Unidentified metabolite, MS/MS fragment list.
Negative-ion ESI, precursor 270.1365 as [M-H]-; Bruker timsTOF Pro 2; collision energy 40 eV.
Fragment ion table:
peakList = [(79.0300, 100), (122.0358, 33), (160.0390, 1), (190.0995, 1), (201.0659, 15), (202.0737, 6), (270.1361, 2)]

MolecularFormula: C14H17N5O
Any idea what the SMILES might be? Cc1c(NC(=O)c2ccnnc2)cnn1C1CCCC1
